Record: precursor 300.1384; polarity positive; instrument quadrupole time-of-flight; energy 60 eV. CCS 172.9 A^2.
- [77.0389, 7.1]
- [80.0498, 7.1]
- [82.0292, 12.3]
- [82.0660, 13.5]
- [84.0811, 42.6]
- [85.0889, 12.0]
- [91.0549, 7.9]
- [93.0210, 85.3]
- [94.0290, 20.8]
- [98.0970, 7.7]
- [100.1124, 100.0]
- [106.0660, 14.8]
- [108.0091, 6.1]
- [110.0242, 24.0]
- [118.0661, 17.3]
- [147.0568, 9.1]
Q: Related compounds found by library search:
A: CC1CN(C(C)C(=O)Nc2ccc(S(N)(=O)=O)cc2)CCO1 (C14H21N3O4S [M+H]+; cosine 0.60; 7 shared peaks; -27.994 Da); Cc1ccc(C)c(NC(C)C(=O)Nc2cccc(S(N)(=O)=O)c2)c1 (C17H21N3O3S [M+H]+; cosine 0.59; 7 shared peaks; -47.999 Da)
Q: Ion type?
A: [M+H]+
Q: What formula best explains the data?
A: C13H21N3O3S
Q: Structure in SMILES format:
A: C=C(C)CN(CC)C(=O)c1cc(S(=O)(=O)N(C)C)c[nH]1
Q: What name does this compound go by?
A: 4-(dimethylsulfamoyl)-N-ethyl-N-(2-methylprop-2-en-1-yl)-1H-pyrrole-2-carboxamide
